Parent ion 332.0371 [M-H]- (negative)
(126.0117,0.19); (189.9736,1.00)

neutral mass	333.0438
candidate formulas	C10H10F2N5O4P (+1.6 ppm), C13H16ClNO5S (+1.8 ppm), C8H9F5N5O2P (+8.9 ppm); 91 CHNOPSFCl formulas within 10 ppm
formula	C13H16ClNO5S
precursor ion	C13H15ClNO5S-
fragments	189.9736 C6H5ClNO2S-
groups	carboxylic acid, sulfonamide, benzene ring, aryl chloride
name	4-[(3-chlorobenzenesulfonamido)methyl]oxane-4-carboxylic acid
smiles	c1ccc(Cl)cc1S(=O)(=O)NCC1(C(=O)O)CCOCC1
instrument	Bruker timsTOF Pro 2
collision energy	40 eV
ccs	171.1
